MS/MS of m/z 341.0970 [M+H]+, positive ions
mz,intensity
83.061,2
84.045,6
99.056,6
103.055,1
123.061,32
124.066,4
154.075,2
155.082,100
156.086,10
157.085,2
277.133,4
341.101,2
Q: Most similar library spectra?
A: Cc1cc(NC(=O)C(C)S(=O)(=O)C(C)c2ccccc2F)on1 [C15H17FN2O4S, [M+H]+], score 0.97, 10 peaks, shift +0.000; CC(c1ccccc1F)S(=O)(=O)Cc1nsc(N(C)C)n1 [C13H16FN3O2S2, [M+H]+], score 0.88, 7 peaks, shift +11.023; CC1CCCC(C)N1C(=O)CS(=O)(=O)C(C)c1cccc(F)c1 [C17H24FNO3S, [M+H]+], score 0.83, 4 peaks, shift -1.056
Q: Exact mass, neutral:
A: 340.0893
Q: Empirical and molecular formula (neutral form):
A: C15H17FN2O4S
Q: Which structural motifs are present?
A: amide; sulfone; benzene ring; aryl fluoride
Q: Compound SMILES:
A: Cc1cc(NC(=O)C(C)S(=O)(=O)C(C)c2ccc(F)cc2)on1
Q: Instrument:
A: Bruker timsTOF Pro 2
Q: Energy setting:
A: 20 eV
Q: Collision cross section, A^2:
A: 169.5
